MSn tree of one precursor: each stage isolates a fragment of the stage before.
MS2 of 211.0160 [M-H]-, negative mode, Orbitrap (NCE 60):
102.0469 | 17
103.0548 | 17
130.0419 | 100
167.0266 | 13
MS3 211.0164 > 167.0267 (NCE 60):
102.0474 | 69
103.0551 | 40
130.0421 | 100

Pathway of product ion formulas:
C10H8ClO3- -(CO2)-> C9H8ClO-
Proposed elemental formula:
C10H9ClO3
In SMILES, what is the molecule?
c1ccc(Cl)c2c1C(C(=O)O)CCO2
